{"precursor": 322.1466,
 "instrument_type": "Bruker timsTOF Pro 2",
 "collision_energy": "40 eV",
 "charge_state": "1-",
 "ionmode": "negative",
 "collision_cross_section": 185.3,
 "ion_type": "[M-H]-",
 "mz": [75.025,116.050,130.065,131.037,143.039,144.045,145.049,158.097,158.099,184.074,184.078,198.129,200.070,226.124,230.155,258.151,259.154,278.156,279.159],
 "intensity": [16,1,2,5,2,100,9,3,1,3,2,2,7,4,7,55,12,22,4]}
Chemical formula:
C17H22FNO4
In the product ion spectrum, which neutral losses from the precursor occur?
CO2 (carbon dioxide) to 278.156
Report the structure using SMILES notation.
C1CCN(C(=O)c2ccc(C(=O)O)cc2F)C1(CCC)COC
